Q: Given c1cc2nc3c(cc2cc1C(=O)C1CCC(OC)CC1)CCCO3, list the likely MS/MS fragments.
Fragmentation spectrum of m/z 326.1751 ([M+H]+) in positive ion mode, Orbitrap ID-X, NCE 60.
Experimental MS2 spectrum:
peak_mz	intensity (%)	Annotation
186.0553	100	C11H8NO2+
185.0475	66	C11H7NO2+
157.0524	50	C10H7NO+
81.0699	30	C6H9+
298.1444	28	C18H20NO3+
326.1755	20	C20H24NO3+
212.0710	16	C13H10NO2+
158.0603	12	C10H8NO+
71.0492	12	C4H7O+
194.0604	11	C13H8NO+
167.0732	9	C12H9N+
185.0839	8	C12H11NO+
130.0653	7	C9H8N+
184.0762	6	C12H10NO+
79.0543	6	C6H7+
266.1182	5	C17H16NO2+
166.0654	5	C12H8N+
240.1023	4	C15H14NO2+
168.0812	4	C12H10N+
222.0922	3	C15H12NO+
